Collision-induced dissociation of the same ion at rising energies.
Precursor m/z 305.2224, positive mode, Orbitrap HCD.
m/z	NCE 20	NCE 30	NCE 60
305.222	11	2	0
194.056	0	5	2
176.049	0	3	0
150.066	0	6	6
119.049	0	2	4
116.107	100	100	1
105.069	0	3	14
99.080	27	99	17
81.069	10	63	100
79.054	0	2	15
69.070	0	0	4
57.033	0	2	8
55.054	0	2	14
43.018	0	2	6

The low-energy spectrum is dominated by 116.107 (C6H14NO+), the high-energy spectrum by 81.069 (C6H9+).
Adduct: [M+H]+
Formula: C18H28N2O2
Smiles: Cc1ccccc1C(C)(C)CNC(=O)NC1CCCOCC1
